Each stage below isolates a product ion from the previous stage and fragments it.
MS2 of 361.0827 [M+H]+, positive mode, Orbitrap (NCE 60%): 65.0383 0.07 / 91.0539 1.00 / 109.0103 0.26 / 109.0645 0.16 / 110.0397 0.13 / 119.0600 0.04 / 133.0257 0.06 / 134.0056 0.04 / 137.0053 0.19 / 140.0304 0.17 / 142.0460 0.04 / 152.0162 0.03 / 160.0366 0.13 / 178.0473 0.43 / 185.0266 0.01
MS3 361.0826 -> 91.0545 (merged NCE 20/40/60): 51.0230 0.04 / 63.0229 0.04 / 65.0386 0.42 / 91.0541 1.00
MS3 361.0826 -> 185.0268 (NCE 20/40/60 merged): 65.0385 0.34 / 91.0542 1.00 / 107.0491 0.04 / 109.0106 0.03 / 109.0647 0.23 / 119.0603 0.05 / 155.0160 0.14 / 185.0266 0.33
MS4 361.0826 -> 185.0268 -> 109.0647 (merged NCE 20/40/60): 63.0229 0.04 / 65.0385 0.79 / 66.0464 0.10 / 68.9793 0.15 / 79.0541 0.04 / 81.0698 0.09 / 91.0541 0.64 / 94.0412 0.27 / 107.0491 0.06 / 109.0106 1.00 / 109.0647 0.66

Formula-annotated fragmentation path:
C15H16F3N2O3S+ -(C8H9F3N2O3S)-> C7H7+
C15H16F3N2O3S+ -(C7H7F3N2)-> C8H9O3S+ -(CO2S)-> C7H9O+
1. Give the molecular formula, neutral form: C15H15F3N2O3S
2. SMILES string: COCc1ccccc1S(=O)(=O)NCc1cccc(C(F)(F)F)n1
